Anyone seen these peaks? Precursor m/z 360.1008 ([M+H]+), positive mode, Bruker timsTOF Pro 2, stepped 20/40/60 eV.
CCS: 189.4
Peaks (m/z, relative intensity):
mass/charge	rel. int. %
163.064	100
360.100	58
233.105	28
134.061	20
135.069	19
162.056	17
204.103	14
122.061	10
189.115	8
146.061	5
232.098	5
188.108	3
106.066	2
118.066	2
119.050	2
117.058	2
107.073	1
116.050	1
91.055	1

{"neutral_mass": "359.0924", "fragments": "233.105 C13H15NO3+; 204.103 C12H14NO2+; 189.115 C12H15NO+; 163.064 C9H9NO2+; 162.056 C9H8NO2+; 135.069 C8H9NO+; 134.061 C8H8NO+; 122.061 C7H8NO+", "formula": "C19H18ClNO4", "smiles": "CC(C)(Oc1ccc(Cl)cc1)C(=O)Oc1ccc2c(c1)CCC(=O)N2"}
